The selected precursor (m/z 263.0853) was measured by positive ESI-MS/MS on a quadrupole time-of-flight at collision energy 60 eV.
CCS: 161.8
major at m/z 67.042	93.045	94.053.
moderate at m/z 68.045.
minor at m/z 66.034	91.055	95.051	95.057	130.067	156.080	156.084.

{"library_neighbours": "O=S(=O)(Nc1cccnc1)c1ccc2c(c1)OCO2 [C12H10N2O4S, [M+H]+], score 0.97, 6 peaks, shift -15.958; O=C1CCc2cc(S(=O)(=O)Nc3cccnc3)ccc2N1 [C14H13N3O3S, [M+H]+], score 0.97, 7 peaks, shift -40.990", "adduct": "[M+H]+", "formula": "C13H14N2O2S", "fragments": "94.053 C5H6N2+, 93.045 C5H5N2+, 91.055 C7H7+", "smiles": "c1(C)cc(C)ccc1S(=O)(=O)Nc1cccnc1"}
